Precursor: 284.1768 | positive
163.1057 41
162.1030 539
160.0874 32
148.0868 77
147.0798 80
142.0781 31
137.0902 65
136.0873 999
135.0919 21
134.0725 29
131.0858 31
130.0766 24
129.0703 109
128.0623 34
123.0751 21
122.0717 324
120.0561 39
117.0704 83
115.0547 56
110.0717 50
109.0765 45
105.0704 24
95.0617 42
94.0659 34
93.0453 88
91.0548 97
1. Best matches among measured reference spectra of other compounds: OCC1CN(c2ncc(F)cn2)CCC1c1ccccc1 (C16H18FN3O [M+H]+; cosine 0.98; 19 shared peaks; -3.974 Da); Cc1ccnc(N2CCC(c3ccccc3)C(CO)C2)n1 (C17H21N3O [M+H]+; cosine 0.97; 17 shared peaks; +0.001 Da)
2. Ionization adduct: [M+H]+
3. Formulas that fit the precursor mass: C16H26ClNO (-2.7 ppm), C17H21N3O (+3.7 ppm), C7H19F2N9O (+5.2 ppm), C13H27ClFNO2 (-6.8 ppm); 14 CHNOPSFCl formulas within 10 ppm
4. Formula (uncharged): C17H21N3O
5. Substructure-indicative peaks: 91.0548 = benzyl/tropylium
6. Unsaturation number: 9
7. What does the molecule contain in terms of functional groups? alcohol; benzene ring; piperidine; pyrimidine
8. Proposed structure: c1ccccc1C1CCN(c2ncc(C)cn2)CC1CO
9. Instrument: Bruker timsTOF Pro 2
10. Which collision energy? 40 eV
11. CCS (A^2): 166.9
